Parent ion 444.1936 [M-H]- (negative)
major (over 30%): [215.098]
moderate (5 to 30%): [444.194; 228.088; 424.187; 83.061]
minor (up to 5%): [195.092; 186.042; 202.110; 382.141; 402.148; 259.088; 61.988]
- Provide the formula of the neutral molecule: C24H24FN7O
- What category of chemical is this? Organoheterocyclic compounds > Azoles > Imidazoles
- Proposed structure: Cc1cc(F)c(C(=O)Nc2cccc(-c3nncn3C(C)C)n2)cc1-n1cnc(C2CC2)c1
- Identify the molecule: Selonsertib
- Instrument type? Orbitrap ID-X
- Collision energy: NCE 30%
